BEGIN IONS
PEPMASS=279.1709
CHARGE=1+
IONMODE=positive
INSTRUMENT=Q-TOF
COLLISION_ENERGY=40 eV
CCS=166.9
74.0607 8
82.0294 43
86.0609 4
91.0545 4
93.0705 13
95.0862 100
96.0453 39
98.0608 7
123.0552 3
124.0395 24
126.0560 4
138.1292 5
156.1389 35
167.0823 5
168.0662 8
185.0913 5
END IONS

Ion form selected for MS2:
[M+H]+
Formulas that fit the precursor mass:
C15H22N2O3 (+2.1 ppm), C13H24F2N2S (+2.9 ppm), C8H19FN8O2 (+7.6 ppm), C15H22F4 (-7.7 ppm), C15H25ClF2 (+8.4 ppm); 12 CHNOPSFCl formulas within 10 ppm
Neutral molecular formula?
C15H22N2O3
Formula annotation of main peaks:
96.0453 C5H6NO+, 95.0862 C7H11+, 82.0294 C4H4NO+
Which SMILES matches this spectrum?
Cc1cc(CC(=O)N2CCOC3(CCCCC3)C2)on1
